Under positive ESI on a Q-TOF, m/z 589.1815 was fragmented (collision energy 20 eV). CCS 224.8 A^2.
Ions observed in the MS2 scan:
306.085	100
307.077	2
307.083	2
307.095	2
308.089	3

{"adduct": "[2M+Na]+", "formula": "C15H13N3O3"}
